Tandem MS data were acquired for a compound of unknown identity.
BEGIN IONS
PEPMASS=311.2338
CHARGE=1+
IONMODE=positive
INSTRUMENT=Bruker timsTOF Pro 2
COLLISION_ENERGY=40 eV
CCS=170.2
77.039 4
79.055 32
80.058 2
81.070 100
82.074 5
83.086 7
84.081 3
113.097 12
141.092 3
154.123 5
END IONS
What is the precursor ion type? [M+H]+. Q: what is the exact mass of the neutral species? 310.2256. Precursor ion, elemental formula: C17H31N2O3+. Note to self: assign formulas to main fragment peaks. 113.097 C7H13O+; 81.070 C6H9+; 79.055 C6H7+. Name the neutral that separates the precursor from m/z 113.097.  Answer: C10H18N2O2. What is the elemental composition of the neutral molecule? C17H30N2O3. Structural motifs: amide; methoxy. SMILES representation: CC(C)C(=O)N1CCCN(C(=O)C2(CCOC)CCC2)CC1.
